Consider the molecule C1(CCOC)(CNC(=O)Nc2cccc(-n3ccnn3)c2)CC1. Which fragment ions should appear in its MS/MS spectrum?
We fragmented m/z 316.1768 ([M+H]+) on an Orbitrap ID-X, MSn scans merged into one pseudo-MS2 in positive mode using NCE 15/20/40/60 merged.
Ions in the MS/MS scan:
- tall (30-100%): 161.0822 [C8H9N4+], 98.0963 [C6H12N+], 93.0572 [C6H7N+], 65.0385 [C5H5+]
- medium (5-30%): 284.1511 [C15H18N5O+], 187.0615 [C9H7N4O+], 92.0494 [C6H6N+], 81.0697 [C6H9+]
